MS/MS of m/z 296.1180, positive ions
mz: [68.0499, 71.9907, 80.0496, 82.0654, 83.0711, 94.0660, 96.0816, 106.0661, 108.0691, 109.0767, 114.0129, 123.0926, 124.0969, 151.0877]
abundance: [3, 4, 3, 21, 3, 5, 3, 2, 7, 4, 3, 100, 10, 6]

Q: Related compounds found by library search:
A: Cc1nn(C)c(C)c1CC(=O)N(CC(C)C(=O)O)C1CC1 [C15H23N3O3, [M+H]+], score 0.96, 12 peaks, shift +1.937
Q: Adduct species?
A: [M+H]+
Q: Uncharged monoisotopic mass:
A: 295.1103
Q: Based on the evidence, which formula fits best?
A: C12H17N5O2S
Q: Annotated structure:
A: C(OC)c1nsc(NC(=O)Cc2c(C)nn(C)c2C)n1
Q: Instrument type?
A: Bruker timsTOF Pro 2
Q: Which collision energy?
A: 60 eV
Q: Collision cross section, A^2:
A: 174.0
